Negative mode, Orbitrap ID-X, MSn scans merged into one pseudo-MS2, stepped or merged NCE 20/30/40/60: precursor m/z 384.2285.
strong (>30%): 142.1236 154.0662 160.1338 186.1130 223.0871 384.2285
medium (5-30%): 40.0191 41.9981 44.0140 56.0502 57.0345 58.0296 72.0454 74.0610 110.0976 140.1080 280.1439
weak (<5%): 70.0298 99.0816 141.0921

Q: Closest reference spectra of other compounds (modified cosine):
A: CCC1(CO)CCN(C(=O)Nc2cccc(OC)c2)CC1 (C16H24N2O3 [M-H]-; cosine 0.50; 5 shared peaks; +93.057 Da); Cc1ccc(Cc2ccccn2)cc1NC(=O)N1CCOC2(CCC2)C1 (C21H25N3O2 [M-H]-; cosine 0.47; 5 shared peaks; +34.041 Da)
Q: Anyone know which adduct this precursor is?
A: [M-H]-
Q: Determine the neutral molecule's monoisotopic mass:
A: 385.2365
Q: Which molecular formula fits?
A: C22H31N3O3
Q: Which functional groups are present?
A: alcohol, urea, benzene ring, pyridine
Q: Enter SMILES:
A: CC(NC(=O)NC(CO)CC(O)C(C)(C)C)c1ccc(-c2ccncc2)cc1
